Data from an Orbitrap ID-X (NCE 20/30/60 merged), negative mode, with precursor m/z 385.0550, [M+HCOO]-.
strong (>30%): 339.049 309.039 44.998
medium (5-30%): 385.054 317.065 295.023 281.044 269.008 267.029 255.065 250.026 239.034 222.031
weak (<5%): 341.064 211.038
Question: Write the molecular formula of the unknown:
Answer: C18H12O7
Question: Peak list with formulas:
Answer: 339.049 C18H11O7-; 309.039 C17H9O6-; 44.998 CHO2-
Question: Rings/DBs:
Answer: 13
Question: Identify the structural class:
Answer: Organoheterocyclic compounds > Benzopyrans > 1-benzopyrans
Question: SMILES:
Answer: COc1c2c(cc3oc4cccc(O)c4c(=O)c13)OC1OC=CC21O
Question: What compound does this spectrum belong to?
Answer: Austocystin I
